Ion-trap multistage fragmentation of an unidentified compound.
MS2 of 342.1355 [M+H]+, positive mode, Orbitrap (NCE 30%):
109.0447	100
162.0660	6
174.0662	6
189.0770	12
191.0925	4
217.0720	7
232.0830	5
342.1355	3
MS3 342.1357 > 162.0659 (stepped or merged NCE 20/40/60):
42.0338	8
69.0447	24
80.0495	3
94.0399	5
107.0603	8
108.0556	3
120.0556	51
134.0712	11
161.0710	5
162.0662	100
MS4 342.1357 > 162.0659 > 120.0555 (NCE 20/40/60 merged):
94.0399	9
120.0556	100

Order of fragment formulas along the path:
C17H17FN5O2+ -(C9H9FN2O)-> C8H8N3O+ -(C2H2O)-> C6H6N3+
{"formula": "C17H16FN5O2", "smiles": "O=C(NCc1ccc(F)cc1)N1CCc2nc3cc[nH]n3c(=O)c2C1"}
